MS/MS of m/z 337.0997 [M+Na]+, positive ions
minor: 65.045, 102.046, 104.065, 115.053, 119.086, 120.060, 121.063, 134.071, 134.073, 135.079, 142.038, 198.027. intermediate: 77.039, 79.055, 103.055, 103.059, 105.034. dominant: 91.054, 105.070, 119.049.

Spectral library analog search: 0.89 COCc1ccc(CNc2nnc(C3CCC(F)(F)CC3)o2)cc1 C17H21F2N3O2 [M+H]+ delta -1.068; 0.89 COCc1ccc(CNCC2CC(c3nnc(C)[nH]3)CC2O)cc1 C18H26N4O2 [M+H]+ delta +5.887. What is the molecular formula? C14H19FN2O3S. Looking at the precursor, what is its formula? C14H19FN2NaO3S+. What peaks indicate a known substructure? 91.054 = benzyl/tropylium. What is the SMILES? CCC(=O)N1CCN(S(=O)(=O)Cc2cccc(F)c2)CC1. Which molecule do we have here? 1-{4-[(3-fluorophenyl)methanesulfonyl]piperazin-1-yl}propan-1-one. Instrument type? Bruker timsTOF Pro 2. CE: 60 eV. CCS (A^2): 174.2.
